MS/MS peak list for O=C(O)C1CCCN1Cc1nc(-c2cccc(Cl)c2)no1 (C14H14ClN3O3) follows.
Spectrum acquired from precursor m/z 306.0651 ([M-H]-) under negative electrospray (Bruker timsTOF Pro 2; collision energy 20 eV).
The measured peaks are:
97.0409 2
107.0601 2
113.0716 9
123.0561 10 C6H7N2O-
125.0719 100
126.0560 6 C6H8NO2-
141.0662 26
141.0700 10
177.0277 3
262.0748 40 C13H13ClN3O-
306.0638 12 C14H13ClN3O3-
